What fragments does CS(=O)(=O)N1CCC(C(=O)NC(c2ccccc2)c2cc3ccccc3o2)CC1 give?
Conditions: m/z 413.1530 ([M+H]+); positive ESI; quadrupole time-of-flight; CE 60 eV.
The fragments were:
big peaks [over 30%] at m/z 178.0784 179.0856 207.0815.
mid-size peaks [5 to 30%] at m/z 77.0390 91.0542 91.0561 144.0428 219.0261 219.0329.
small peaks [up to 5%] at m/z 82.0680 105.0320 119.0836 147.0595 177.0685 191.0298 208.0900 247.0902.
Ion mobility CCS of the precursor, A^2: 201.5
